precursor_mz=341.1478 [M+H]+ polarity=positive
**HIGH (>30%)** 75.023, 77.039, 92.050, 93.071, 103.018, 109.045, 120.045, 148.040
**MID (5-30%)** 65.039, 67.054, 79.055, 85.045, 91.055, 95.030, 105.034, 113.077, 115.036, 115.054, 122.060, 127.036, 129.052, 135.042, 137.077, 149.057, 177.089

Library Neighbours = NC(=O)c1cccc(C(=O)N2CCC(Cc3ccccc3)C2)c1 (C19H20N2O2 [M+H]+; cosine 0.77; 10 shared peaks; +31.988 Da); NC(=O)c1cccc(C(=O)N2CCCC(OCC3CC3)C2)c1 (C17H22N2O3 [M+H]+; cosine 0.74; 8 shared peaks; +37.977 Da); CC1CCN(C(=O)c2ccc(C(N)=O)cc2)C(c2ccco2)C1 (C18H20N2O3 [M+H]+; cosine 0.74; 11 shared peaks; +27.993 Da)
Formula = C17H19F3N2O2
Diagnostic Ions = 105.034 = benzoyl, 77.039 = phenyl
Groups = amide, benzene ring, piperidine, pyrrolidine, trifluoromethyl
Smiles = NC(=O)c1cccc(C(=O)N2C3CCC2CC(CC(F)(F)F)C3)c1
Instrument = Bruker timsTOF Pro 2
Collision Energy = 60 eV
Ccs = 176.9
